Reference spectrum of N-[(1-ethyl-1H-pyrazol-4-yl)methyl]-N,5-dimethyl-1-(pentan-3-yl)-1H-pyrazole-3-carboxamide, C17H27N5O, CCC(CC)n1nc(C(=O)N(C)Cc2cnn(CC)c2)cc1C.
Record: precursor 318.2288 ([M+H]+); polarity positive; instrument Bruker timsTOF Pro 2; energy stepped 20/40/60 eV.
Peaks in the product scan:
81.045 25 C4H5N2+
109.040 6 C5H5N2O+
109.077 100 C6H9N2+
179.119 5 C10H15N2O+
CCS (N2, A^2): 263.8
